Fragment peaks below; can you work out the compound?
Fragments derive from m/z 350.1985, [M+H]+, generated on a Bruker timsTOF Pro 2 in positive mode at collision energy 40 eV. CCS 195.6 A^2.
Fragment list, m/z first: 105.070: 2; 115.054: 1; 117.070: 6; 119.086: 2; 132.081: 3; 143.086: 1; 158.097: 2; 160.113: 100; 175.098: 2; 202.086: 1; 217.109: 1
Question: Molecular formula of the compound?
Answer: C20H23N5O
Question: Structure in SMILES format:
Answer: Cc1nn(C)c2ncc(NC(=O)C(C)N3CCc4ccccc4C3)cc12
